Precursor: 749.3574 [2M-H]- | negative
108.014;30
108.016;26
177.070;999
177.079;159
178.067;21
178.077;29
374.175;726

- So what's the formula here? C16H29N3O5S
- Record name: N-{1,9-dioxaspiro[5.5]undecan-4-yl}-3-(ethylsulfamoyl)pyrrolidine-1-carboxamide
- Structure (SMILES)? CCNS(=O)(=O)C1CCN(C(=O)NC2CCOC3(CCOCC3)C2)C1
- Instrument: Bruker timsTOF Pro 2
- Collision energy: 20/40/60 eV combined
- Collision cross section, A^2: 269.0
